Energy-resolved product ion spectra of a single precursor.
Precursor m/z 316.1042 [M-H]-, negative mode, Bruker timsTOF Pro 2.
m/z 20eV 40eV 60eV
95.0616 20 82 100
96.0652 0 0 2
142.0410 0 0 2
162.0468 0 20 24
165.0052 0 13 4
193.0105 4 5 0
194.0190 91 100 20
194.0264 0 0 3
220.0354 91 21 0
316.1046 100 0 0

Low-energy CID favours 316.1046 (C15H15FN5S-), whereas high-energy CID favours 95.0616 (C5H7N2-).
formula: C15H16FN5S
smiles: Cc1cc(C)n(CCSc2nnc(-c3ccccc3F)[nH]2)n1
